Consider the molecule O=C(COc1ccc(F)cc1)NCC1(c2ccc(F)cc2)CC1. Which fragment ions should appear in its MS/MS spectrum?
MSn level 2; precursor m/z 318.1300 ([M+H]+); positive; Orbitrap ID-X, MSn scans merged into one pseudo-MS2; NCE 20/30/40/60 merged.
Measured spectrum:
- strong, > 30 %: 149.0759 [C10H10F+]	109.0447 [C7H6F+]	75.0228 [C6H3+]	125.0394 [C7H6FO+]	178.1026 [C11H13FN+]	97.0445 [C6H6F+]
- medium, 5–30 %: 318.1298 [C18H18F2NO2+]
